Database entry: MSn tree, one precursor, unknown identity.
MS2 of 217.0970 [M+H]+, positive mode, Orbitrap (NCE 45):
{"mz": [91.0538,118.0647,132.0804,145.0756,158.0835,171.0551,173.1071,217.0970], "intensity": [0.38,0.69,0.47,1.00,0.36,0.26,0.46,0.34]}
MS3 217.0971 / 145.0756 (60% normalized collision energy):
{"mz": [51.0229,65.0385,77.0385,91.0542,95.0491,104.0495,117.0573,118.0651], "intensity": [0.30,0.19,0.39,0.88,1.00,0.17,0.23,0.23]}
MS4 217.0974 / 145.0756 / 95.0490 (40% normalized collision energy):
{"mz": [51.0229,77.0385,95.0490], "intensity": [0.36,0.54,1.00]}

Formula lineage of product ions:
C12H13N2O2+, minus C3H4O2 gives C9H9N2+
Question: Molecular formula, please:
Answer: C12H12N2O2
Question: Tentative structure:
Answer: CCc1c(C(=O)O)cnn1-c1ccccc1
